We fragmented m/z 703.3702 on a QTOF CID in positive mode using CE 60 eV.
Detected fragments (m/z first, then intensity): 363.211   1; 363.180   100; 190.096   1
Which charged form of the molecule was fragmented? [2M+Na]+. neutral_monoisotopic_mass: 340.1899. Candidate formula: C19H24N4O2. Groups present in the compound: urea; benzene ring; piperidine. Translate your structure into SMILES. O=C(NC1CCCc2ccccc21)N1CCC(c2nc(C)no2)CC1.
